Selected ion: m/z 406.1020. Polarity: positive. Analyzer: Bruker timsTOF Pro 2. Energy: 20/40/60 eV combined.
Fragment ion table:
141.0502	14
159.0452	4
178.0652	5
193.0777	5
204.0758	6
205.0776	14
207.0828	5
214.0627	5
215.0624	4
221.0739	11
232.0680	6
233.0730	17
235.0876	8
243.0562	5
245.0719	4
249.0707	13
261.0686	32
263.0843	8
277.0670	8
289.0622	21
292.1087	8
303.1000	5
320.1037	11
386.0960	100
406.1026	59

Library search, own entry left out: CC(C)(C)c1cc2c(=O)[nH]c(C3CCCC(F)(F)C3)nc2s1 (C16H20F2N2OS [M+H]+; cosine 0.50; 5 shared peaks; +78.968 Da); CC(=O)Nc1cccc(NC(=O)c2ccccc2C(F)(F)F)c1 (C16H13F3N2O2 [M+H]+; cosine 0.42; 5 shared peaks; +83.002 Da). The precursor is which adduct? [M+H]+. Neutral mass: 405.0936. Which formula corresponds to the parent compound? C19H14F3N3O4. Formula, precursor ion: C19H15F3N3O4+. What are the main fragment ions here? 386.0960 C19H14F2N3O4+, 204.0758 C10H10N3O2+, 141.0502 C8H7F2+. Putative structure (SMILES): CN(Cc1cccc(C(F)(F)F)c1)C(=O)c1cc(=O)[nH]c2ccc([N+](=O)[O-])cc12.
